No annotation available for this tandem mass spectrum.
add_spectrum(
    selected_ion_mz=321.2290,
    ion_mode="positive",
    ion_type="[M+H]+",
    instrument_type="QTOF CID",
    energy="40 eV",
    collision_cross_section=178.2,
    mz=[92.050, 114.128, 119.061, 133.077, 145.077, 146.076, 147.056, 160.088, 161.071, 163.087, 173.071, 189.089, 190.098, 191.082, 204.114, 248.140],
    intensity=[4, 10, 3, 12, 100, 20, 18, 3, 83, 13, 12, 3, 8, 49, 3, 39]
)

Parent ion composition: C17H29N4O2+. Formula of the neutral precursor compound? C17H28N4O2. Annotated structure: CCN(CC)C(C)CNC(=O)c1cccnc1N1CCOCC1.
